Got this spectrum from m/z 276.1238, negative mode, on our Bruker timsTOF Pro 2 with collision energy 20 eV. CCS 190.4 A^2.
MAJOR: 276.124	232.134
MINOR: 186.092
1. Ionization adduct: [M-H]-
2. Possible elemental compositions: C13H21F2NOS (-0.4 ppm), C15H19NO4 (-1.2 ppm), C8H19N7O2S (-3.7 ppm), C6H18F3N7S (+5.1 ppm), C11H15N7O2 (+8.5 ppm); 15 CHNOPSFCl formulas within 10 ppm
3. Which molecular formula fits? C15H19NO4
4. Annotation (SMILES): CCOC1CCN(C(=O)c2ccc(C(=O)O)cc2)CC1
